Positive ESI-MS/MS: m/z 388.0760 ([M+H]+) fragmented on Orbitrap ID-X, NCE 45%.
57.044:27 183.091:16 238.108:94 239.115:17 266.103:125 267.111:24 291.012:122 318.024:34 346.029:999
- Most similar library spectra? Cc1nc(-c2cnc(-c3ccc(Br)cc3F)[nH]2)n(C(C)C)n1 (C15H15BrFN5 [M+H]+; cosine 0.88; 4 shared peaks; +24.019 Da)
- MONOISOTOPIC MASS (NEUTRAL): 387.0695
- State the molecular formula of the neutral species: C17H18BrN5O
- Which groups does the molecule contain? benzene ring, imidazole, aryl bromide
- SMILES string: Cc1nc(-c2cn3c(n2)-c2ccc(Br)cc2OCC3)n(C(C)C)n1
